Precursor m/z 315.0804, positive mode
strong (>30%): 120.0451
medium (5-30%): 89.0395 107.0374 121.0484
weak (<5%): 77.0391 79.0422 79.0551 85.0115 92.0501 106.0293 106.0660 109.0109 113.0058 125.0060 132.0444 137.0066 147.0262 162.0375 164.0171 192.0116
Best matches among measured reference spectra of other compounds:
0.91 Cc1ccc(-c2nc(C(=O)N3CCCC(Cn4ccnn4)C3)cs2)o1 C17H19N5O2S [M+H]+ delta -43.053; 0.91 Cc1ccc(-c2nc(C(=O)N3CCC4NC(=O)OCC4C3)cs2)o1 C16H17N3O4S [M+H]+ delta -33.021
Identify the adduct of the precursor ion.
[M+H]+
Anyone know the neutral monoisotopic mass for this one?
314.0725
Formula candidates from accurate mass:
C16H14N2O3S (+1.9 ppm), C10H16F2N2O5S (-5.3 ppm), C9H11FN8O2S (+6.9 ppm); 68 CHNOPSFCl formulas within 10 ppm
Give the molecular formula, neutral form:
C16H14N2O3S
Fragment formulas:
164.0171 C8H6NOS+, 120.0451 C7H6NO+, 106.0660 C7H8N+, 89.0395 C7H5+
Marker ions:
77.0391 = phenyl
Identity:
N-[3-(hydroxymethyl)phenyl]-2-(5-methylfuran-2-yl)-1,3-thiazole-4-carboxamide
Structure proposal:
Cc1ccc(-c2nc(C(=O)Nc3cccc(CO)c3)cs2)o1
Instrument:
Bruker timsTOF Pro 2
Collision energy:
60 eV
CCS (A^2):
175.6
